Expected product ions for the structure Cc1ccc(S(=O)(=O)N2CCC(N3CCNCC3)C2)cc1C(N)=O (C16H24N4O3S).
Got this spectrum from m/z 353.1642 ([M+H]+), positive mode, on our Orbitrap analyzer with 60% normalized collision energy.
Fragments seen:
m/z	norm. int.
106.0652	999
87.0917	831
152.0708	720
134.0602	606
68.0495	429
44.0496	384
125.1075	383
69.0573	341
79.0543	336
84.0683	300
117.0336	288
56.0495	284
135.0442	275
85.0761	271
70.0652	268
125.0599	252
